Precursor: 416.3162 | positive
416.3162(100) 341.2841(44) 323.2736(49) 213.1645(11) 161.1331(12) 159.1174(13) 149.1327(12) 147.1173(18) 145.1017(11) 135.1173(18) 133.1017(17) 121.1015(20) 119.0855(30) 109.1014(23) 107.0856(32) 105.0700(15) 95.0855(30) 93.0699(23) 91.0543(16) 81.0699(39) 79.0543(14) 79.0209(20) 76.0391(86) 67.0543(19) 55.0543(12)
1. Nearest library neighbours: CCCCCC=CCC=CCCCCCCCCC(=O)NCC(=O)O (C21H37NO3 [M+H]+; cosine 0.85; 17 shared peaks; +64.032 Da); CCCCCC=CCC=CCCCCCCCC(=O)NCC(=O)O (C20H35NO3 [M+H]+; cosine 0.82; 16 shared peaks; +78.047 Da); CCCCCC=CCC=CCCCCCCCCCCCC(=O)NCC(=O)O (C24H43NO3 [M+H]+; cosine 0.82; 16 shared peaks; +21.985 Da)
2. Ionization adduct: [M+H-H2O]+
3. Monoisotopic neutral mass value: 433.3192
4. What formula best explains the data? C26H43NO4
5. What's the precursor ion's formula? C26H42NO3+
6. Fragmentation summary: 341.2841 C24H37O+; 323.2736 C24H35+; 119.0855 C9H11+; 107.0856 C8H11+; 95.0855 C7H11+; 93.0699 C7H9+; 81.0699 C6H9+; 76.0391 C2H6NO2+
7. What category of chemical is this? Steroids and steroid derivatives
8. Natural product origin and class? Terpenoids / Steroids
9. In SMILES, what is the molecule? CC(CCC(=O)NCC(=O)O)C1CCC2C3CCC4CC(O)CCC4(C)C3CCC12C
10. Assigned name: Glycolithocholic acid
11. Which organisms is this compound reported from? Homo sapiens
12. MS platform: Orbitrap ID-X, MSn scans merged into one pseudo-MS2
13. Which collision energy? stepped or merged NCE 20/30/40/60
